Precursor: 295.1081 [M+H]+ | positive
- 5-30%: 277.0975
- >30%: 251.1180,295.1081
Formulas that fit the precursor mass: C17H14N2O3 (+1.3 ppm), C9H18N4O5S (+3.5 ppm), C13H18F3O2P (+4.0 ppm); 21 CHNOPSFCl formulas within 5 ppm
Write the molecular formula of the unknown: C17H14N2O3
Which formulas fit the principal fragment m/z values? 277.0975 C17H13N2O2+; 251.1180 C16H15N2O+
Based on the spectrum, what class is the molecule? Quinoline carboxylic acids
Compound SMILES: CCn1cc(C(=O)O)c(=O)c2ccc(-c3ccncc3)cc21
Chemical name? Rosoxacin
Which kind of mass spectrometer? Orbitrap ID-X
Which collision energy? 20% (normalized)
